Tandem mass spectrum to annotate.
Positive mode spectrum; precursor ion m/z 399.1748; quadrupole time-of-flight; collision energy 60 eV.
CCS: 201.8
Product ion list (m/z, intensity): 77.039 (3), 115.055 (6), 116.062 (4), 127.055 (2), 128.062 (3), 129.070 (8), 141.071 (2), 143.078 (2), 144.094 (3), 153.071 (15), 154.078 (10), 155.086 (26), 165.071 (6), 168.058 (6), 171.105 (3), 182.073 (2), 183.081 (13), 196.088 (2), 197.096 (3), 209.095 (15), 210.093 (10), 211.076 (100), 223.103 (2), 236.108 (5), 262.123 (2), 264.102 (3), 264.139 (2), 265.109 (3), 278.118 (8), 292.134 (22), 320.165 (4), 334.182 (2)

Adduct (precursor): [M+H]+. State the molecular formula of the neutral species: C22H26N2O3S. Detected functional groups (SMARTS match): amide; benzene ring; pyrrolidine. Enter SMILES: Cc1cc(Oc2ccccc2)ccc1C(=O)N1CCCC12CCCS(=N)(=O)C2.
